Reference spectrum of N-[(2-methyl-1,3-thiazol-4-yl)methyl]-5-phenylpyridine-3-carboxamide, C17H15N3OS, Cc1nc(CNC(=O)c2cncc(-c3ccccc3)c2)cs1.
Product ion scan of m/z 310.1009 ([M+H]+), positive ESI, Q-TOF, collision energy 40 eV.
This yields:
154.066:100[C11H8N+] 112.022:29[C5H6NS+] 127.055:22 182.061:19[C12H8NO+] 128.054:6 70.996:5 199.088:2[C12H11N2O+]
CCS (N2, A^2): 180.6
